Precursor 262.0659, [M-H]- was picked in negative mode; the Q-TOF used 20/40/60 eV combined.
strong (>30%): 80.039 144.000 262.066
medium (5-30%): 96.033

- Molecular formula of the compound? C12H13N3O2S
- Report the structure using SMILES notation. Cc1[nH]ncc1S(=O)(=O)N1CCc2ccccc21
